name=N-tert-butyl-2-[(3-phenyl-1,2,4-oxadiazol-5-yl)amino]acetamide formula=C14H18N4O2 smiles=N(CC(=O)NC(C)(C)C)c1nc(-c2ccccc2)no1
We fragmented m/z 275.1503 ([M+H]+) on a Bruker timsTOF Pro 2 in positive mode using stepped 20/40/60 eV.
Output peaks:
77.040 44
101.035 86
119.061 100
145.040 91
174.067 23
202.062 12
219.088 36
275.151 7
CCS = 167.8
